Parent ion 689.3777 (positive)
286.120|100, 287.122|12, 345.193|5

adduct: [2M+H]+
neutral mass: 344.1848
formula: C18H24N4O3
precursor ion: C36H49N8O6+
rdbe: 9
name: 4-{[(1,3-dimethyl-2,6-dioxo-1,2,3,6-tetrahydropyrimidin-4-yl)methyl]amino}-3-methyl-N-(propan-2-yl)benzamide
smiles: Cc1cc(C(=O)NC(C)C)ccc1NCc1cc(=O)n(C)c(=O)n1C
instrument: Bruker timsTOF Pro 2
collision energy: 40 eV
ccs: 252.7
